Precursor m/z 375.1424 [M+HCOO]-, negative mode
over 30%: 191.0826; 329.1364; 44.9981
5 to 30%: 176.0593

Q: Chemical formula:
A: C15H18N6O3
Q: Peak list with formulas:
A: 329.1364 C15H17N6O3-, 191.0826 C10H11N2O2-, 176.0593 C9H8N2O2-
Q: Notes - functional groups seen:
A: lactam, methoxy, urea, benzene ring
Q: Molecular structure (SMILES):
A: COc1cc2c(cc1NC(=O)NCc1cnn(C)n1)NC(=O)CC2
Q: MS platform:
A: Orbitrap ID-X
Q: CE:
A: NCE 20%
